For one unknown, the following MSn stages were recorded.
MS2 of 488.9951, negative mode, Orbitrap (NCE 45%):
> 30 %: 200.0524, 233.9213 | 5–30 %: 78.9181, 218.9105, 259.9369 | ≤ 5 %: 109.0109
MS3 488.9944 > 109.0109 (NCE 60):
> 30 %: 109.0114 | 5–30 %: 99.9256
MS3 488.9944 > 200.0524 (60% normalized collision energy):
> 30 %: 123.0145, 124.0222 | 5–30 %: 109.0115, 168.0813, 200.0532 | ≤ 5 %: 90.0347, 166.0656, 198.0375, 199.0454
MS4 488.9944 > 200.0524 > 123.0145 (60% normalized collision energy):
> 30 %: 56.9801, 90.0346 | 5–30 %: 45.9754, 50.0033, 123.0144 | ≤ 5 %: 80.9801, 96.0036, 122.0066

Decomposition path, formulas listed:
C21H18BrN2O3S2- -(C15H13BrN2O3S)-> C6H5S-
C21H18BrN2O3S2- -(C9H8BrNO3S)-> C12H10NS- -(C6H5)-> C6H5NS-
{"adduct": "[M-H]-", "formula": "C21H19BrN2O3S2", "name": "2-{[(4-bromophenyl)sulfonyl]amino}-N-[2-(phenylsulfanyl)phenyl]propanamide", "smiles": "CC(NS(=O)(=O)c1ccc(Br)cc1)C(=O)Nc1ccccc1Sc1ccccc1"}
